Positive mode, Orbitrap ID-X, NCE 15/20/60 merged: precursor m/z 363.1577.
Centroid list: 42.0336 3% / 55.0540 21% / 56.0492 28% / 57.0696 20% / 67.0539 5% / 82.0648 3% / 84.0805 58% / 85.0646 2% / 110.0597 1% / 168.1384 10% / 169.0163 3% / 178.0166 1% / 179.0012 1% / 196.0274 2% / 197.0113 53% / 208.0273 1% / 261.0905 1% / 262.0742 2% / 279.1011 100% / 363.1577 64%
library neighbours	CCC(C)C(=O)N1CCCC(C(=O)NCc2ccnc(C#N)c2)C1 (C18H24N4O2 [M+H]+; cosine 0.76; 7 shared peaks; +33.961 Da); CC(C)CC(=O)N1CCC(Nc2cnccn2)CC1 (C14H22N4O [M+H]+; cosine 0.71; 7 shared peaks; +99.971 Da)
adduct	[M+H]+
neutral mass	362.1510
candidate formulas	C18H23ClN4O2 (-1.5 ppm), C14H29F2O4PS (+3.3 ppm), C15H23F5O4 (-3.4 ppm), C19H26N2OS2 (+4.9 ppm); 45 CHNOPSFCl formulas within 5 ppm
formula	C18H23ClN4O2
fragments	279.1011 C13H16ClN4O+; 168.1384 C10H18NO+; 84.0805 C5H10N+; 67.0539 C5H7+; 57.0696 C4H9+; 56.0492 C3H6N+; 55.0540 C4H7+; 42.0336 C2H4N+
diagnostic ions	84.0805 = tetrahydropyridinium (piperidine type); 57.0696 = butyl cation
smiles	c1(C(=O)NC2CCN(C(=O)CC(C)C)CC2)cc2cc(Cl)ccn2n1
